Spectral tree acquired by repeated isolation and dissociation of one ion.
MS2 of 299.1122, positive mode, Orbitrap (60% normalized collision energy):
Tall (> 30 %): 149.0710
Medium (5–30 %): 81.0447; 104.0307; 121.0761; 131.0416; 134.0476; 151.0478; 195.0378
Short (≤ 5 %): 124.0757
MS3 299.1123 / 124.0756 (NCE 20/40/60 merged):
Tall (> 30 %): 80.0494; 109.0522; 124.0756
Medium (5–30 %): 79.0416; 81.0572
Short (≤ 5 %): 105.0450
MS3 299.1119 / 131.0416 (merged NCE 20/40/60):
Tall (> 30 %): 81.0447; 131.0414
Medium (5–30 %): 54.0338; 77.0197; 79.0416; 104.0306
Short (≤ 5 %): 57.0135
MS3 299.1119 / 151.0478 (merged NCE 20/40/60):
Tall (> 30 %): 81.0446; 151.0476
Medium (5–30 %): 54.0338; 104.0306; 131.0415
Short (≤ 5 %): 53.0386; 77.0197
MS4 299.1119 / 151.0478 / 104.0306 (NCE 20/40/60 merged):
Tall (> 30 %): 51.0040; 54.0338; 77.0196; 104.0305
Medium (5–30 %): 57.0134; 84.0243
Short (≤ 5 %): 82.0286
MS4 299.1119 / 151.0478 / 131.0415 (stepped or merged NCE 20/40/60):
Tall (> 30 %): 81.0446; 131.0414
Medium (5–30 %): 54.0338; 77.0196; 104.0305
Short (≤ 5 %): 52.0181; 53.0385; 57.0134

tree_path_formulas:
C13H14F3N4O+, minus C8H9FN2O gives C5H5F2N2+
C13H14F3N4O+, minus C8H8N2O gives C5H6F3N2+, minus CH2FN gives C4H4F2N+
C13H14F3N4O+, minus C8H8N2O gives C5H6F3N2+, minus FH gives C5H5F2N2+
Note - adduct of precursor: [M+H]+
What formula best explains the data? C13H13F3N4O
What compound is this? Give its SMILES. CCc1ccncc1NC(=O)c1ccn(CC(F)(F)F)n1
